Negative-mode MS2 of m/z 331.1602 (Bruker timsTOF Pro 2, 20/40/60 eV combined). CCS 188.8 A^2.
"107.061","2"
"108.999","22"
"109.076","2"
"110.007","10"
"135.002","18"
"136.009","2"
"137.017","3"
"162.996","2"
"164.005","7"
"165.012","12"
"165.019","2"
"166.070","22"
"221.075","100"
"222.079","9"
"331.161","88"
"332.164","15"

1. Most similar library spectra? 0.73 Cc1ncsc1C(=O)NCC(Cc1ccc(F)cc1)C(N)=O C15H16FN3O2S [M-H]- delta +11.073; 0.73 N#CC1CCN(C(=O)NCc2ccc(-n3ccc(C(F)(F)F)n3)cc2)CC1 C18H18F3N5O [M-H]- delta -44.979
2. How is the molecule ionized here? [M-H]-
3. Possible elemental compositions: C18H30Cl2O (+0.3 ppm), C17H24N4OS (+1.2 ppm), C12H19F3N8 (-3.0 ppm), C14H28N4OS2 (-9.0 ppm), C21H26ClF (-9.7 ppm); 37 CHNOPSFCl formulas within 10 ppm
4. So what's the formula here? C17H24N4OS
5. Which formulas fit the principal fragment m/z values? 221.075 C11H13N2OS-; 166.070 C9H12NS-; 165.012 C7H5N2OS-; 164.005 C7H4N2OS-; 137.017 C6H5N2S-; 135.002 C6H3N2S-; 110.007 C5H4NS-; 108.999 C5H3NS-
6. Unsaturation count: 8
7. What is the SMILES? S(c1cc(CNC(=O)N2CCC(C#N)CC2)ccn1)C(C)(C)C
